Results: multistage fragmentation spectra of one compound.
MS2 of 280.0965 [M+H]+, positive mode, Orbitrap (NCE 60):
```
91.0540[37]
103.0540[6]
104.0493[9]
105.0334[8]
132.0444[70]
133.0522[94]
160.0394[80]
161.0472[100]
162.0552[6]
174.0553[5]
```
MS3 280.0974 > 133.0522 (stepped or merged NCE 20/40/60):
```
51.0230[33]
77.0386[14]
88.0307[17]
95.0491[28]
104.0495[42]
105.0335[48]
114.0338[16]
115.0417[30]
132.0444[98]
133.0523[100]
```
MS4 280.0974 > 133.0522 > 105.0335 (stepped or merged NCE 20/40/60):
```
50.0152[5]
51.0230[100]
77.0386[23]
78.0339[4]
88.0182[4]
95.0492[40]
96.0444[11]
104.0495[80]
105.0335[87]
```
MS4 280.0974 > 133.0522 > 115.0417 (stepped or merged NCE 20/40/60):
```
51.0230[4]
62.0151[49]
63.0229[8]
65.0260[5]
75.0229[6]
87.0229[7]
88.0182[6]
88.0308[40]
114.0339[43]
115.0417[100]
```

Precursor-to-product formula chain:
C17H14NO3+ -(C9H7O2)-> C8H7NO+ -(CH2N)-> C7H5O+
C17H14NO3+ -(C9H7O2)-> C8H7NO+ -(H2O)-> C8H5N+
Q: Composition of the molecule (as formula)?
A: C17H13NO3
Q: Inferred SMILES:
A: O=C(COc1cccc2c(=O)[nH]ccc12)c1ccccc1
